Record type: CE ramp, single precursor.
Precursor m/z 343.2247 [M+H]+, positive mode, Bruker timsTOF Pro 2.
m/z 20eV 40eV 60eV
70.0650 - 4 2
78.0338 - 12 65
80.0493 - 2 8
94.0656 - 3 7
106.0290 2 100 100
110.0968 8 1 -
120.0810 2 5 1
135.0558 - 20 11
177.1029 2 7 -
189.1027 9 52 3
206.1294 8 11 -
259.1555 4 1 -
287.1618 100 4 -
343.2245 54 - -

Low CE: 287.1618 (C14H19N6O+) most intense. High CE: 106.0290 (C6H4NO+) most intense.
1. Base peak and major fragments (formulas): 287.1618 C14H19N6O+, 206.1294 C11H16N3O+, 189.1027 C11H13N2O+, 135.0558 C7H7N2O+, 106.0290 C6H4NO+, 78.0338 C5H4N+
2. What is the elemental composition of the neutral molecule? C18H26N6O
3. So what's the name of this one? N-[(1-tert-butyl-1H-1,2,3-triazol-4-yl)methyl]-1-(pyridine-4-carbonyl)piperidin-4-amine
4. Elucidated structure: CC(C)(C)n1cc(CNC2CCN(C(=O)c3ccncc3)CC2)nn1
